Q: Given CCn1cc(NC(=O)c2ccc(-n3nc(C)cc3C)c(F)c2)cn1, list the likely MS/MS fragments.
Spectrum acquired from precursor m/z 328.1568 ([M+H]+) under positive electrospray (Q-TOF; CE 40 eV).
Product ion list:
**>30%** 217.0783 [C12H10FN2O+]
**5-30%** 189.0828 [C11H10FN2+] 190.0901 [C11H11FN2+] 328.1586 [C17H19FN5O+] 300.1265 [C15H15FN5O+] 148.0564 176.0521 191.0975 [C11H12FN2+]
**<5%** 110.0720 162.0723 169.0767 177.0488 150.0591
CCS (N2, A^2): 187.9
